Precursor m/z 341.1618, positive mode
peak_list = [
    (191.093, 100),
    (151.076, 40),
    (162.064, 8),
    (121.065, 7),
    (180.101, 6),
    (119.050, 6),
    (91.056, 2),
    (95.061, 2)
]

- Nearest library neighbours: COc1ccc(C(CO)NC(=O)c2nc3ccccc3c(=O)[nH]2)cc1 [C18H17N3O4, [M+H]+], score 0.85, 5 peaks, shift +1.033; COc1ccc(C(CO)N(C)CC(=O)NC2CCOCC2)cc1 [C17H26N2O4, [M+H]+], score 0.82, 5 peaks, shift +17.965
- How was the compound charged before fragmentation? [M+H]+
- Possible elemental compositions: C18H20N4O3 (+2.9 ppm), C9H25N8O2PS (-4.0 ppm), C18H23ClF2N2 (+8.1 ppm); 48 CHNOPSFCl formulas within 10 ppm
- Candidate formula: C18H20N4O3
- MS2 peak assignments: 191.093 C9H11N4O+; 180.101 C10H14NO2+; 162.064 C8H8N3O+; 151.076 C9H11O2+; 121.065 C8H9O+; 119.050 C8H7O+
- Which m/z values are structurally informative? 91.056 = benzyl/tropylium
- Which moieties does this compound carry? alcohol; methoxy; secondary amine; benzene ring; pyridine
- Please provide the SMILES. COc1ccccc1C(CO)NCc1nc(-c2cc(C)ccn2)no1
- Putative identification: 2-(2-methoxyphenyl)-2-({[3-(4-methylpyridin-2-yl)-1,2,4-oxadiazol-5-yl]methyl}amino)ethan-1-ol
- Which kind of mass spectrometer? Bruker timsTOF Pro 2
- Which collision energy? 20 eV
- Collision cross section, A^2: 181.9
